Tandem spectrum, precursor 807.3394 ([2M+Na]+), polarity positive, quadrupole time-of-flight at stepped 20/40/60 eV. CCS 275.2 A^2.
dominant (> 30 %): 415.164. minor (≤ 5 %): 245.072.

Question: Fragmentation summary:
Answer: 415.164 C20H25FN2NaO5+
Question: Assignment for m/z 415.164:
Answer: C20H25FN2NaO5+
Question: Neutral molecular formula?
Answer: C20H25FN2O5
Question: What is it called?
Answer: 2-[2-(3-ethoxyoxan-4-yl)acetamido]-3-(6-fluoro-1H-indol-3-yl)propanoic acid
Question: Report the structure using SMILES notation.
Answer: Fc1ccc2c(CC(NC(=O)CC3CCOCC3OCC)C(=O)O)c[nH]c2c1
